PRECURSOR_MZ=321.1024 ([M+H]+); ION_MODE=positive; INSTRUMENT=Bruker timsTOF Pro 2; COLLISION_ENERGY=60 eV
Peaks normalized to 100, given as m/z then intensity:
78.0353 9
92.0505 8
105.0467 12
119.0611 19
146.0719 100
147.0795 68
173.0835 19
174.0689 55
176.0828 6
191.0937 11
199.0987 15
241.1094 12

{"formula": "C14H16N4O3S", "smiles": "Cc1nn(C)c2ncc(C(=O)NC3(C(=O)O)CCSC3)cc12"}
